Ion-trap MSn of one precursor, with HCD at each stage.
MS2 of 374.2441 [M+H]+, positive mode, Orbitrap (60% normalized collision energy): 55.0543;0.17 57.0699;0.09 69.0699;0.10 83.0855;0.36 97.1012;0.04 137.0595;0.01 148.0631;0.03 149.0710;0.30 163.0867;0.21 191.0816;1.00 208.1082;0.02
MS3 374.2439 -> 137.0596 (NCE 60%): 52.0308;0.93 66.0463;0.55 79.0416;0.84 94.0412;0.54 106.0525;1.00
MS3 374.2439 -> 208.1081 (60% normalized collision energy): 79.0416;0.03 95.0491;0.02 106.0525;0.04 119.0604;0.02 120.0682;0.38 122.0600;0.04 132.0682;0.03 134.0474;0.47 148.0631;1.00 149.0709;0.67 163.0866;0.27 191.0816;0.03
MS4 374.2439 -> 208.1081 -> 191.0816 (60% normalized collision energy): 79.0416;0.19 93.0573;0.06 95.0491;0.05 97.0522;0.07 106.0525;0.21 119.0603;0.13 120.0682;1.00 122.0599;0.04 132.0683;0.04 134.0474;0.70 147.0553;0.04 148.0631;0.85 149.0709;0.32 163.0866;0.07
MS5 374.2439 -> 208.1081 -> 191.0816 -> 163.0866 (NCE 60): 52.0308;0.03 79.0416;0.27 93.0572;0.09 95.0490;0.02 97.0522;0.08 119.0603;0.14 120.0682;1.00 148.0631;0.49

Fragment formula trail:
C21H32N3O3+ -(C11H18O)-> C10H14N3O2+ -(H3N)-> C10H11N2O2+ -(CO)-> C9H11N2O+
FORMULA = C21H31N3O3
SMILES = COc1ccc2c(c1)n(CCN)c(=O)n2C(=O)C1CC(C)CCC1C(C)C
